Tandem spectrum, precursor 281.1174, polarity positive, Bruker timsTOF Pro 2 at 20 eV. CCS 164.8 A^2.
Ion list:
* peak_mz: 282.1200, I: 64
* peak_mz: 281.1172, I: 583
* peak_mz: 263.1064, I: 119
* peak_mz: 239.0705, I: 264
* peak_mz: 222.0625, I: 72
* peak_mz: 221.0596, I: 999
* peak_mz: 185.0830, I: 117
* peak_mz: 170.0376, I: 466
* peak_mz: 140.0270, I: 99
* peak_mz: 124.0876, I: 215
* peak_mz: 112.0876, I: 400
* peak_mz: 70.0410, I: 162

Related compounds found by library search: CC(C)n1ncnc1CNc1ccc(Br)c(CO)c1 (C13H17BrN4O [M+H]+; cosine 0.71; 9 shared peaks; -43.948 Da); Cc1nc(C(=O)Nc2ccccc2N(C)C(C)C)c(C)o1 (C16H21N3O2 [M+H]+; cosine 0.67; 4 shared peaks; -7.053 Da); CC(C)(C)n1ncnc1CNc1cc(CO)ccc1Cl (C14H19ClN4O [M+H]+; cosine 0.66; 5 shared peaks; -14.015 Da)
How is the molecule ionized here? [M+H]+
Formula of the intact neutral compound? C13H17ClN4O
Q: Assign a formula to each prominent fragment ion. 263.1064 C13H16ClN4+, 239.0705 C10H12ClN4O+, 221.0596 C10H10ClN4+, 185.0830 C10H9N4+, 170.0376 C8H9ClNO+, 124.0876 C6H10N3+, 112.0876 C5H10N3+, 70.0410 C2H4N3+
Predicted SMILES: CC(C)n1ncnc1CNc1cccc(CO)c1Cl
